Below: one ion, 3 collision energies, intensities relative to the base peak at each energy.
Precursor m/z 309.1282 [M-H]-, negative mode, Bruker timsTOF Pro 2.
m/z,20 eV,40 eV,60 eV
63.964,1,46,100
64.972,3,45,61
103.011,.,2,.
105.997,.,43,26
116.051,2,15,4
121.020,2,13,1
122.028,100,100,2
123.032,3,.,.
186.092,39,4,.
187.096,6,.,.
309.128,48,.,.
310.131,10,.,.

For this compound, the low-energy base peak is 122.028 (C3H8NO2S-) and the high-energy base peak is 63.964 (O2S-).
Formula: C15H22N2O3S
Smiles: CC(C)NS(=O)(=O)Cc1ccccc1CNC(=O)C1CC1
